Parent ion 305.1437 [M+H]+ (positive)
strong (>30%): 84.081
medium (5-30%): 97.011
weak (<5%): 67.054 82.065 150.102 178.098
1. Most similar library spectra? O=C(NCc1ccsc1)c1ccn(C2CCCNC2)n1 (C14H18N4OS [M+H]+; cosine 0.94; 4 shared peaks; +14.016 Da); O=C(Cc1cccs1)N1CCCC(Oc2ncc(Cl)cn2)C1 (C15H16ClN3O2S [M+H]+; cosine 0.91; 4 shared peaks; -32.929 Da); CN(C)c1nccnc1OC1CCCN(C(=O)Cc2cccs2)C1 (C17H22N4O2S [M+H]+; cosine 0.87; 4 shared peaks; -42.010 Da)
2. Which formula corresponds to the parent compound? C15H20N4OS
3. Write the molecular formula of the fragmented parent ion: C15H21N4OS+
4. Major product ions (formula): 97.011 C5H5S+; 84.081 C5H10N+
5. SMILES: c1(C(=O)N(C)Cc2ccsc2)ccn(C2CCCNC2)n1
6. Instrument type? Bruker timsTOF Pro 2
7. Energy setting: 40 eV
8. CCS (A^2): 172.1
